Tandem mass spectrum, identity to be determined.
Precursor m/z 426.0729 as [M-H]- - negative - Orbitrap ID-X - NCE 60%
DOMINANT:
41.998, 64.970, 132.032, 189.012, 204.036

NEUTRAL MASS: 427.0802
FORMULA: C21H15F2N3O3S
GROUPS: sulfonamide, benzene ring, aryl fluoride
NAME: 2-[3-(4-FLUOROPHENYL)-1,2,4-OXADIAZOL-5-YL]-N-[(4-FLUOROPHENYL)METHYL]BENZENE-1-SULFONAMIDE
SMILES: O=S(=O)(NCc1ccc(F)cc1)c1ccccc1-c1nc(-c2ccc(F)cc2)no1
